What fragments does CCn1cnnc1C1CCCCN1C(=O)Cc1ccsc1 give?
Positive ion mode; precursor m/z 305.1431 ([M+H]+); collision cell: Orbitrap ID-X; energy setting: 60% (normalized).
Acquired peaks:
56.0492 3 C3H6N+
70.0396 16 C2H4N3+
84.0803 100 C5H10N+
97.0102 6 C5H5S+
98.0708 55 C4H8N3+
